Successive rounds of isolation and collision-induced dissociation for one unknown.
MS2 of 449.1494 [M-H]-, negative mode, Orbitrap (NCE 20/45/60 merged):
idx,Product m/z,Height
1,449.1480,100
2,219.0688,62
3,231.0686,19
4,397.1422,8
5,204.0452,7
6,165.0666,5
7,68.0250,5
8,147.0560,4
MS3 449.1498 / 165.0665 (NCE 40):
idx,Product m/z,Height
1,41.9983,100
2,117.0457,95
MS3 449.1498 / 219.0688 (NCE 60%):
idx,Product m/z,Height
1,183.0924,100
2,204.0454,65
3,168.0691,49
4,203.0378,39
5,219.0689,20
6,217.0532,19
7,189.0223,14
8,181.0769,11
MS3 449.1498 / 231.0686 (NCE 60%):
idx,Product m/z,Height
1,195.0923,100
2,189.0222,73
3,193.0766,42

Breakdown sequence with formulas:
C23H22ClN6O2-, minus C11H10N4O2 gives C12H12ClN2-
C23H22ClN6O2-, minus C10H10N4O2 gives C13H12ClN2-
- What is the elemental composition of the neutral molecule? C23H23ClN6O2
- Canonical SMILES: COc1ccc(-n2nccn2)c(C(=O)N2CCCC2(C)c2nc3c(C)c(Cl)ccc3[nH]2)c1
- Assigned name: Nemorexant
